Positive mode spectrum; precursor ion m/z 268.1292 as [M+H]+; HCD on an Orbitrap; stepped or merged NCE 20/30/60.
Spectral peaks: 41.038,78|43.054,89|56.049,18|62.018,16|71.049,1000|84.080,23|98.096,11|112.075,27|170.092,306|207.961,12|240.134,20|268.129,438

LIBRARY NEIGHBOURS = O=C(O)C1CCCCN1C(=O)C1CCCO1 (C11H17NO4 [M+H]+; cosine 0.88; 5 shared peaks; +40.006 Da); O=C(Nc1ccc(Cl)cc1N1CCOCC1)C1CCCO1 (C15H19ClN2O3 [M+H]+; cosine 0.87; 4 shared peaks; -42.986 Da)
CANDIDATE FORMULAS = C12H17N3O4 (+0.1 ppm), C10H19F2N3OS (+0.9 ppm), C12H23ClFNS (-1.7 ppm), C9H18FN3O5 (-4.2 ppm), C13H13N7 (-4.9 ppm); 6 CHNOPSFCl formulas within 5 ppm
FORMULA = C12H17N3O4
FRAGMENTS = 170.092 C7H12N3O2+, 71.049 C4H7O+, 43.054 C3H7+, 41.038 C3H5+
DIAGNOSTIC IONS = 84.080 = tetrahydropyridinium (piperidine type)
RDBE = 6
SMILES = O=C(C1CCCO1)N1CCC(c2n[nH]c(=O)o2)CC1
